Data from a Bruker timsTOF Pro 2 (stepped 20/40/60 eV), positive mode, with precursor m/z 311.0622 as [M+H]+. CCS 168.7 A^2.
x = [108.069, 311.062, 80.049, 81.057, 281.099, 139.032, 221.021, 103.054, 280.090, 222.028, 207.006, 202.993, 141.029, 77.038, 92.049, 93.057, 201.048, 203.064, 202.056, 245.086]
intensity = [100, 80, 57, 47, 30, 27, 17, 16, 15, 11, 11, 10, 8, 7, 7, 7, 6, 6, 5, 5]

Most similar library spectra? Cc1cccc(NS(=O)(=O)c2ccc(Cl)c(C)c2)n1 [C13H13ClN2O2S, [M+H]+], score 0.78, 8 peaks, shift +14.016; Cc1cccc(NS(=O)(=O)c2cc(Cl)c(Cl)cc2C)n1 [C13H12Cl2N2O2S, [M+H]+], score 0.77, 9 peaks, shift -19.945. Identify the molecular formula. C14H15ClN2O2S. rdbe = 8. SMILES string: c1(C)cc(Cl)c(C)cc1S(=O)(=O)Nc1cccc(C)n1.
